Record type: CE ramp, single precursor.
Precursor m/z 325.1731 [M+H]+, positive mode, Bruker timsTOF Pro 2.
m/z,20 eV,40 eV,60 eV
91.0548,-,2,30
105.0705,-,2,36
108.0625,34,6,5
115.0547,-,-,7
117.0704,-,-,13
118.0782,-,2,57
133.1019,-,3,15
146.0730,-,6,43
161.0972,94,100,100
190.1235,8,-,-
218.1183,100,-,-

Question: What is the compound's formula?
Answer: C17H22F2N2O2
Question: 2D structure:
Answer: C(F)(F)C1CCN1C(=O)CNC(=O)c1ccc(C(C)(C)C)cc1
